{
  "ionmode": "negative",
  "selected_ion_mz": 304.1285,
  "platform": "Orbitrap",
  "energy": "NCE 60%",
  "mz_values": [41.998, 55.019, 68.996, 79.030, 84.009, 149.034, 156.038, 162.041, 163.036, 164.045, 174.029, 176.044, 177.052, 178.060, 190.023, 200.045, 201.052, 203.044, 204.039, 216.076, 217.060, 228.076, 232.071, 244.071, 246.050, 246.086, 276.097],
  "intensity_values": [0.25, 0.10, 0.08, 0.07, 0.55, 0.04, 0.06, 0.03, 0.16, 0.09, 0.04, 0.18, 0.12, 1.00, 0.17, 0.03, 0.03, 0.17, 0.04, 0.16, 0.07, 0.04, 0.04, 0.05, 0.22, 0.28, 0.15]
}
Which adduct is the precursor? [M-H]-. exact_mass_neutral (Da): 305.1351. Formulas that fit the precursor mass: C10H19F4N3O3 (-1.6 ppm), C13H18F3N3O2 (+2.2 ppm), C11H23F3NO3P (-3.2 ppm); 13 CHNOPSFCl formulas within 5 ppm. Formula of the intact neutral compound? C13H18F3N3O2. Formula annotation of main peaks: 246.086 C10H11F3N3O-; 246.050 C9H7F3N3O2-; 178.060 C6H7F3N3-; 176.044 C6H5F3N3-; 41.998 CNO-. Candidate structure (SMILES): COCC1(C(=O)Nc2c(C)c(C(F)(F)F)nn2C)CCC1.
